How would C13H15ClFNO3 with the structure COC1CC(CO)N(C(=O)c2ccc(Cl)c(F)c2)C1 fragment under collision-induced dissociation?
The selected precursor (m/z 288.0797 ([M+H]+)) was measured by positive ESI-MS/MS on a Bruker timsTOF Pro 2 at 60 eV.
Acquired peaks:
128.991=100; 156.992=39; 108.985=28; 74.017=4; 93.014=3; 94.022=2; 143.007=2
CCS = 162.3
